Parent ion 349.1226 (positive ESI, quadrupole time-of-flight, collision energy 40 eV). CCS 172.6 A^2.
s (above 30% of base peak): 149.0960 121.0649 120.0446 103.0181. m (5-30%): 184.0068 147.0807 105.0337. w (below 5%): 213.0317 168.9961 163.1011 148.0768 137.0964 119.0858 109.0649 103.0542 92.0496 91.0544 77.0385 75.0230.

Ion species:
[M+H]+
So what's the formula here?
C17H20N2O4S
Groups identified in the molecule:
amide, sulfonamide, benzene ring
What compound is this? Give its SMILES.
CCOc1ccc(CNS(=O)(=O)c2ccc(C(N)=O)cc2)cc1C
